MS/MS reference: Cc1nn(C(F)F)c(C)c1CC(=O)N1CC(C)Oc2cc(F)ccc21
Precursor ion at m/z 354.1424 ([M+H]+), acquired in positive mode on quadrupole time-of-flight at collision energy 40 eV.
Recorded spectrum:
109.077:33[C6H9N2+] 139.066:8[C7H8FN2+] 159.073:100[C7H9F2N2+] 166.067:9[C9H9FNO+] 167.066:8 168.081:12[C9H11FNO+] 187.068:11[C8H9F2N2O+] 354.143:9[C17H19F3N3O2+]
Collision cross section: 181.3
